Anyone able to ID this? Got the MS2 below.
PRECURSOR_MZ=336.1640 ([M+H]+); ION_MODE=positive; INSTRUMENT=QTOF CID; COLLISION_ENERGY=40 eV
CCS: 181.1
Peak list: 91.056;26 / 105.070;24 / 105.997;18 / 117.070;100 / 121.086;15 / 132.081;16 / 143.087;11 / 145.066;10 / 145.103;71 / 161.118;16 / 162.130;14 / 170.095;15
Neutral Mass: 335.1555
Precursor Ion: C18H26NO3S+
Fragments: 145.103 C11H13+; 117.070 C9H9+; 91.056 C7H7+
Formula: C18H25NO3S
Name: 2-(cyclopentanesulfonyl)-N-{[1-(2-methylphenyl)cyclopropyl]methyl}acetamide
Smiles: Cc1ccccc1C1(CNC(=O)CS(=O)(=O)C2CCCC2)CC1
